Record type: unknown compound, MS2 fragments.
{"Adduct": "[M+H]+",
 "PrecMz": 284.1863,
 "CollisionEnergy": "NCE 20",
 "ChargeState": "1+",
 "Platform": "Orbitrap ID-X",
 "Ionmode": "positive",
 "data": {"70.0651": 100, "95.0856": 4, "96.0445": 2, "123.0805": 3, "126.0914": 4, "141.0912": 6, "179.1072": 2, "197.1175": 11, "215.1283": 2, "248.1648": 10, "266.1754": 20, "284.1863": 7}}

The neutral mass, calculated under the [M+H]+ assumption, is 284.1863 - 1.0073 = 283.1790 Da.
Note: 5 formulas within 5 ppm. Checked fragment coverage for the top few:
C8H25N7O2S -0.1 ppm, 89%
C12H26FNO5 -1.7 ppm, 0%
C15H25NO4 +2.3 ppm, 94%
C16H21N5 -2.4 ppm, 63%
C13H27F2NOS +3.1 ppm, 81%
In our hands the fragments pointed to C15H25NO4: +2.3 ppm, RDBE 4.
Fragments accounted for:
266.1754 C15H24NO3+, loss of water (H2O)
248.1648 C15H22NO2+, loss of two waters (H4O2)
197.1175 C11H17O3+, loss of C4H9NO
141.0912 C8H13O2+, loss of C7H13NO2
70.0651 C4H8N+, loss of C11H18O4
Observed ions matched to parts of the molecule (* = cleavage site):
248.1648 *C(C)C(*)CCCCC(=O)C(C)C(=O)N1C=CCC1
70.0651 *N1C=CCC1
So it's CC(C(=O)CCCCC(O)C(C)O)C(=O)N1C=CCC1, which fits C15H25NO4.
